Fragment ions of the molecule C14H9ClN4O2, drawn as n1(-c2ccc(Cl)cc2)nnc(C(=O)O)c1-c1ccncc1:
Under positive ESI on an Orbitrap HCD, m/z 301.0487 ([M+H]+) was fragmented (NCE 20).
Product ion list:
105.0445[4]
139.0057[4]
167.0730[3]
194.0837[24]
202.0417[3]
229.0527[83]
257.0587[100]
